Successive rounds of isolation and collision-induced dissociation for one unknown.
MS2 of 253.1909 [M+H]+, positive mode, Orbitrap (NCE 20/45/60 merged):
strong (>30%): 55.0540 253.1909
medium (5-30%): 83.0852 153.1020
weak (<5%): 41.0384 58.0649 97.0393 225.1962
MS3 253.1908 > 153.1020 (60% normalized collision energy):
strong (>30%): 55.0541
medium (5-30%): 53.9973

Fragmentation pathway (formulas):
C14H25N2O2+ -(C6H12O)-> C8H13N2O+
{"formula": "C14H24N2O2", "smiles": "CC(C)CC1COC(C2=NC(CC(C)C)CO2)=N1"}
